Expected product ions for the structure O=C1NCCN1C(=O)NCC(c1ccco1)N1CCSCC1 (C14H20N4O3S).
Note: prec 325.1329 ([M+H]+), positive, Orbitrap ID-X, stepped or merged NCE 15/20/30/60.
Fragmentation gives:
msms <- data.frame(mass = c(325.1335, 222.0871, 194.0921, 136.0389, 131.0446, 110.0596, 108.0439, 104.0525, 87.0548, 82.0647, 80.0490, 70.0283, 67.0538),
  intensity = c(16, 100, 3, 22, 6, 15, 17, 2, 31, 6, 3, 13, 4),
  label = c("C14H21N4O3S+", "C10H12N3O3+", "C9H12N3O2+", "C7H6NO2+", NA, "C6H8NO+", "C6H6NO+", "C4H10NS+", "C3H7N2O+", "C5H8N+", "C5H6N+", "C3H4NO+", "C5H7+"))
